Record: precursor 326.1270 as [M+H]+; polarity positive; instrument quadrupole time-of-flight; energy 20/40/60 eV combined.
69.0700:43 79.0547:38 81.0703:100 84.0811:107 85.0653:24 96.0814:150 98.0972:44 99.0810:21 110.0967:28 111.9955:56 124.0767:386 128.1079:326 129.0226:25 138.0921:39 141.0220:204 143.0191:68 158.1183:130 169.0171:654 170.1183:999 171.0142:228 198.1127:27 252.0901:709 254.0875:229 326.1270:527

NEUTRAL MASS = 325.1193
FORMULA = C15H20ClN3O3
FRAGMENTS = 252.0901 C12H15ClN3O+, 170.1183 C9H16NO2+, 169.0171 C7H6ClN2O+, 128.1079 C7H14NO+, 124.0767 C7H10NO+
GROUPS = ester, amide, methoxy, tertiary amine, pyridine, piperidine, aryl chloride
SMILES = COC(=O)CC1CCCCN1CC(=O)Nc1ccc(Cl)cn1
